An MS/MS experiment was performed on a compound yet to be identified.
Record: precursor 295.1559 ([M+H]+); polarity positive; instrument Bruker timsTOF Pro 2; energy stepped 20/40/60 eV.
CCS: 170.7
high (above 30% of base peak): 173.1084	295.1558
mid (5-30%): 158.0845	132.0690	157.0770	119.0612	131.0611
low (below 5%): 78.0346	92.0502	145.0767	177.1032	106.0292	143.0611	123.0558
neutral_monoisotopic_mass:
294.1481
Main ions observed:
173.1084 C11H13N2+; 158.0845 C10H10N2+; 157.0770 C10H9N2+; 132.0690 C8H8N2+; 131.0611 C8H7N2+; 119.0612 C7H7N2+; 78.0346 C5H4N+
Peak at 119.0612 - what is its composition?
C7H7N2+
Predicted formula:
C17H18N4O
Functional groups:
amide; benzene ring; pyridine; imidazole
Name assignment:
N-[(1S)-1-(1H-1,3-benzodiazol-2-yl)-2-methylpropyl]pyridine-2-carboxamide
Putative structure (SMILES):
CC(C)C(NC(=O)c1ccccn1)c1nc2ccccc2[nH]1
